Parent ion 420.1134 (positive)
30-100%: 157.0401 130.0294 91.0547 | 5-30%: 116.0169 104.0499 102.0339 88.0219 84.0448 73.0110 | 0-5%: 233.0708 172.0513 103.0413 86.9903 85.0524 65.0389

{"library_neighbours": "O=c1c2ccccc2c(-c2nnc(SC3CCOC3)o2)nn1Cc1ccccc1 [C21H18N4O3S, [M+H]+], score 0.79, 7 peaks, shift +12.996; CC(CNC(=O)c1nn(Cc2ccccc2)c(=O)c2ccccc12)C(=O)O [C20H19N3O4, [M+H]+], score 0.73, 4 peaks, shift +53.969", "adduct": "[M+H]+", "neutral_mass": "419.1052", "formula": "C21H17N5O3S", "fragments": "157.0401 C9H5N2O+, 130.0294 C8H4NO+, 116.0169 C4H6NOS+, 91.0547 C7H7+, 84.0448 C4H6NO+", "rdbe": "16", "name": "2-benzyl-4-{5-[(2-oxopyrrolidin-3-yl)sulfanyl]-1,3,4-oxadiazol-2-yl}-1,2-dihydrophthalazin-1-one", "smiles": "c1ccccc1Cn1nc(-c2nnc(SC3CCNC3=O)o2)c2ccccc2c1=O", "instrument": "Bruker timsTOF Pro 2", "collision_energy": "60 eV", "ccs": "204.2"}
